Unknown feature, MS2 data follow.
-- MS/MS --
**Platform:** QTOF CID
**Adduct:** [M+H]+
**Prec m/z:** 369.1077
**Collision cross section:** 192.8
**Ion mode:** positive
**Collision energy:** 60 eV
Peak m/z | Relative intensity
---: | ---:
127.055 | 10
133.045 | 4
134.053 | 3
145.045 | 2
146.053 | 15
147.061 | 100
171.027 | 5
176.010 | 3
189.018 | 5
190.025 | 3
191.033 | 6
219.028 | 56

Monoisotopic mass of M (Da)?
368.0995
What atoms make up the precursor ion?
C20H18FN2O2S+
Exercise: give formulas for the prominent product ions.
219.028 C12H8FOS+; 191.033 C11H8FS+; 190.025 C11H7FS+; 189.018 C11H6FS+; 176.010 C10H5FS+
Based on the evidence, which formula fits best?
C20H17FN2O2S
Annotated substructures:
amide, benzene ring, pyridine, thiophene, aryl fluoride
Structure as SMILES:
Cc1cnc2c(c1)N(C(=O)c1cc(-c3ccc(F)cc3)c(C)s1)CCO2
